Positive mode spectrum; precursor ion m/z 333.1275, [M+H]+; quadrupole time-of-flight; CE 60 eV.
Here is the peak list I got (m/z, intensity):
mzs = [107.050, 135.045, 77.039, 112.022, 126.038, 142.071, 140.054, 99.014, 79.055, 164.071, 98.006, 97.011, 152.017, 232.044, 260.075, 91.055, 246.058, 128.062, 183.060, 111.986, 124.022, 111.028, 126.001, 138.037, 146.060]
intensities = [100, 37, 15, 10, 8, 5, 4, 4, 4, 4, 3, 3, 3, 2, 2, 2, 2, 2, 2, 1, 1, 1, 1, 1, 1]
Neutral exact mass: 332.1195. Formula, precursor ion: C17H21N2O3S+. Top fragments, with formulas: 140.054 C7H10NS+, 135.045 C8H7O2+, 126.038 C6H8NS+, 107.050 C7H7O+, 77.039 C6H5+. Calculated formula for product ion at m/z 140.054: C7H10NS+. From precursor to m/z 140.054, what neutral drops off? C10H11NO3. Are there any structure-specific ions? 77.039 = phenyl. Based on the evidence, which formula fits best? C17H20N2O3S. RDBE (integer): 9. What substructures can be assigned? carboxylic acid, amide, benzene ring, thiazole. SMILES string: CN(Cc1ccc(C(=O)O)cc1)C(=O)c1scnc1C(C)(C)C. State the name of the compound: 4-{[1-(4-tert-butyl-1,3-thiazol-5-yl)-N-methylformamido]methyl}benzoic acid.
